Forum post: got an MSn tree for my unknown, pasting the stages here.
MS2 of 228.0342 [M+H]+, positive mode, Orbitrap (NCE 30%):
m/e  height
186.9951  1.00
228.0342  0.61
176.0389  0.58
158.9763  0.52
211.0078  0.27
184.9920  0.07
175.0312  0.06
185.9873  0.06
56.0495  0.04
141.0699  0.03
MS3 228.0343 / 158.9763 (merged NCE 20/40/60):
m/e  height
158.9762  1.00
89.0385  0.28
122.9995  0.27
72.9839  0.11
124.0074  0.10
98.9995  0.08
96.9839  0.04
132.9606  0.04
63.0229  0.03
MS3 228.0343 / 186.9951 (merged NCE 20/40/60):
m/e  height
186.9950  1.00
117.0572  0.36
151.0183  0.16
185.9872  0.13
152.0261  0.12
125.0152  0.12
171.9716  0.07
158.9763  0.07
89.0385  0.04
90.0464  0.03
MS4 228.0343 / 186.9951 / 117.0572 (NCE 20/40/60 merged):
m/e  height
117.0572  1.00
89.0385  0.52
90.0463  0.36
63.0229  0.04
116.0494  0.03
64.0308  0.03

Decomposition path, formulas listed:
C11H12Cl2N+, minus C4H7N gives C7H5Cl2+
C11H12Cl2N+, minus C3H5 gives C8H7Cl2N+
Molecular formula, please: C11H11Cl2N. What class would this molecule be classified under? Phenylpiperidines. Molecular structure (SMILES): Clc1ccc(C23CNCC2C3)cc1Cl. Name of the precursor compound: Amitifadine.
